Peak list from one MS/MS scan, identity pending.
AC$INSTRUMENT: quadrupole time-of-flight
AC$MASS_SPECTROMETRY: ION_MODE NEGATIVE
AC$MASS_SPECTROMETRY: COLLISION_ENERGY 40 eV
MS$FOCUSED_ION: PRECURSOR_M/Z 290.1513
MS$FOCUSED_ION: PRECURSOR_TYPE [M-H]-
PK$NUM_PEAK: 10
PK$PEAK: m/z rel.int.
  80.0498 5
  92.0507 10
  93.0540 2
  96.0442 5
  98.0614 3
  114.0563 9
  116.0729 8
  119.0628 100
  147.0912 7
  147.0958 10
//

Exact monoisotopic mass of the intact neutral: 291.1583. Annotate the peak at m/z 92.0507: C6H6N-. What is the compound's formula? C15H21N3O3. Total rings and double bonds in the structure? 7. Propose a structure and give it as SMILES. C1C(O)CC(CO)N1C(=O)Nc1ccc(C2CCC2)cn1.
